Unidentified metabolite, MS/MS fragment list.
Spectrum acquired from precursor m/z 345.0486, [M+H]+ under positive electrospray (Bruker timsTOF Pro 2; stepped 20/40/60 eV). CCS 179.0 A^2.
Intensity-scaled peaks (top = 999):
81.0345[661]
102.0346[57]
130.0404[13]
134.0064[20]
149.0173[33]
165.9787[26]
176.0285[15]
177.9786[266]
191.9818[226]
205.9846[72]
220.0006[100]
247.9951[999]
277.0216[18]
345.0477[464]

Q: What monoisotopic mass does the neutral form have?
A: 344.0402
Q: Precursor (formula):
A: C15H13N4O2S2+
Q: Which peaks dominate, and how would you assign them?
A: 247.9951 C10H6N3OS2+, 220.0006 C9H6N3S2+, 205.9846 C8H4N3S2+, 102.0346 C7H4N+, 81.0345 C5H5O+
Q: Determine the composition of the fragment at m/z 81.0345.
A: C5H5O+
Q: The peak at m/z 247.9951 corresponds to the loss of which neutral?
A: C5H7NO
Q: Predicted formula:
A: C15H12N4O2S2
Q: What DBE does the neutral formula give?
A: 12
Q: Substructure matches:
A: amide, thioether, benzene ring, furan, thiazole
Q: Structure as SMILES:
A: O=C(CSc1nnc2sc3ccccc3n12)NCc1ccco1
